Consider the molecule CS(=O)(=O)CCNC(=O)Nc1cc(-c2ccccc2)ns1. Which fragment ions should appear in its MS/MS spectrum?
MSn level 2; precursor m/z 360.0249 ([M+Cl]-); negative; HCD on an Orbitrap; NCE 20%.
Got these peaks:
strong (>30%): 175.0323 324.0466
medium (5-30%): 41.9979
